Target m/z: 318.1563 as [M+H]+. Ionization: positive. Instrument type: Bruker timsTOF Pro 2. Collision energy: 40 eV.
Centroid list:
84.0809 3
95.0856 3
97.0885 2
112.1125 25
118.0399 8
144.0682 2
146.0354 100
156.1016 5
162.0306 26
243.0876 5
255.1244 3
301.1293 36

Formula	C15H19N5O3
Smiles	n1cc(C(N)=O)c2nccc(C(=O)N3CCCC3C(C)(C)O)n12
